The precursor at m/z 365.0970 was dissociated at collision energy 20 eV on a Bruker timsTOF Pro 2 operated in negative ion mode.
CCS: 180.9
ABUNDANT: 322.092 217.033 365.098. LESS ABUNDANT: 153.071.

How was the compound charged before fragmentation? [M-H]-. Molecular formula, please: C20H18N2O3S. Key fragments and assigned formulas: 322.092 C19H16NO2S-; 217.033 C12H9O2S-; 153.071 C12H9-. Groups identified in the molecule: amide; sulfonamide; benzene ring. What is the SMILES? NC(=O)C(NS(=O)(=O)c1ccccc1-c1ccccc1)c1ccccc1.
